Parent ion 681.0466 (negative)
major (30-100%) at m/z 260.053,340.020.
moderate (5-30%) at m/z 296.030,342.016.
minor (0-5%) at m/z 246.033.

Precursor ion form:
[2M-H]-
Top-ranked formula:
C15H10ClF2NO4
Name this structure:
2-chloro-5-[3-(difluoromethoxy)benzamido]benzoic acid
Output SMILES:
O=C(Nc1ccc(Cl)c(C(=O)O)c1)c1cccc(OC(F)F)c1
Instrument:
Bruker timsTOF Pro 2
CE:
20/40/60 eV combined
CCS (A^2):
237.5
